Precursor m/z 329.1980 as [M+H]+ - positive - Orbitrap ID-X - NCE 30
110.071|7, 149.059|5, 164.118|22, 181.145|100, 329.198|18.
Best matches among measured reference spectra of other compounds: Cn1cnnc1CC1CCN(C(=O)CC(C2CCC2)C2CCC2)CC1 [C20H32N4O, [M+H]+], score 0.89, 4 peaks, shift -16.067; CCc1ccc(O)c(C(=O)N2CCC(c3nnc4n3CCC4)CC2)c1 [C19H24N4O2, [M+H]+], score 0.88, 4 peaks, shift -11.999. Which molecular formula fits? C18H24N4O2. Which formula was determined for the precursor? C18H25N4O2+. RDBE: 9. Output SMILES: C1CC(NC(=O)c2cc(CC)ccc2O)CCN1c1nccn1C.
